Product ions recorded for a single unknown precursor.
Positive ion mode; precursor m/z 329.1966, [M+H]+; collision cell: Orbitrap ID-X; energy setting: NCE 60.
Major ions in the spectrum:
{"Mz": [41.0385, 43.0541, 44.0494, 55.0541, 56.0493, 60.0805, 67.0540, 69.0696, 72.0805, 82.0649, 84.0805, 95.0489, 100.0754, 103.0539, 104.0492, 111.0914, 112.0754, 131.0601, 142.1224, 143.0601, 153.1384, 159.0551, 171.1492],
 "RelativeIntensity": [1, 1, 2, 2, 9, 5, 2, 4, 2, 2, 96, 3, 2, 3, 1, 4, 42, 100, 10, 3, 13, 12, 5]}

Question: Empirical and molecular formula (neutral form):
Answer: C18H24N4O2
Question: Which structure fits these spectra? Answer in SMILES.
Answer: CCCNC(=O)C1CCCN(C(=O)Cc2ccc3cn[nH]c3c2)C1
